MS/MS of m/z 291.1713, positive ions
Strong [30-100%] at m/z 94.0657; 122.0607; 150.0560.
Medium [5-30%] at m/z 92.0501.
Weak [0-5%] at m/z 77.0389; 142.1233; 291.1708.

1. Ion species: [M+H]+
2. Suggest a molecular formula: C16H22N2O3
3. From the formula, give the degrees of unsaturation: 7
4. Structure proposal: Cc1ccn(CC(=O)N2CCC3(CCCOC3)C2)c(=O)c1
5. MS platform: Bruker timsTOF Pro 2
6. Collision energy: stepped 20/40/60 eV
7. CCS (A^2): 168.5
